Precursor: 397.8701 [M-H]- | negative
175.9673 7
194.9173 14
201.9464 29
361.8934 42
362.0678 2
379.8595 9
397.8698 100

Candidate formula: C13H6Cl5NO3
What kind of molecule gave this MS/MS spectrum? Benzenoids > Benzene and substituted derivatives > Anilides
What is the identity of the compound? Oxyclozanide
What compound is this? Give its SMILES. O=C(Nc1cc(Cl)cc(Cl)c1O)c1c(O)c(Cl)cc(Cl)c1Cl
Instrument: Orbitrap ID-X
Collision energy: NCE 20
